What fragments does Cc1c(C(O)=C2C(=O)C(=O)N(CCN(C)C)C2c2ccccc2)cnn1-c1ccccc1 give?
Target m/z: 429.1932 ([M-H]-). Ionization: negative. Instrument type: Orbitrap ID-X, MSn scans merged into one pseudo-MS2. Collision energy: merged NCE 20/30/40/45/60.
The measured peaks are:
| mass/charge | rel. int. |
| :--- | :--- |
| 40.0191 | 3 |
| 64.0191 | 14 |
| 65.0145 | 4 |
| 92.0506 | 91 |
| 116.0505 | 4 |
| 157.0768 | 100 |
| 429.1932 | 15 |
